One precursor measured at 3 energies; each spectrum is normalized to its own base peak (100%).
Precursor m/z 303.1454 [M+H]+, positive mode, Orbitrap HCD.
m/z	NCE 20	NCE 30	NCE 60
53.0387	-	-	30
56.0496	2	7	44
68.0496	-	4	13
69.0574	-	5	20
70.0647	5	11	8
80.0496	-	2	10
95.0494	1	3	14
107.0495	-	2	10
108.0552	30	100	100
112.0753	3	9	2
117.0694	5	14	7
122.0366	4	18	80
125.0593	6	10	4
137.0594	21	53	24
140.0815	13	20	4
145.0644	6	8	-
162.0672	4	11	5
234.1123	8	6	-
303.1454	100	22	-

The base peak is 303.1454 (C15H19N4O3+) when the collision energy is low and 108.0552 (C5H6N3+) when it is high.
Major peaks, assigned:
137.0594 C8H9O2+, 122.0366 C7H6O2+, 108.0552 C5H6N3+, 107.0495 C7H7O+, 95.0494 C6H7O+, 70.0647 C4H8N+, 69.0574 C4H7N+, 68.0496 C4H6N+
Neutral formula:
C15H18N4O3
Give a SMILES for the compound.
COc1ccccc1OCC(=O)N1CC(Cn2ccnn2)C1
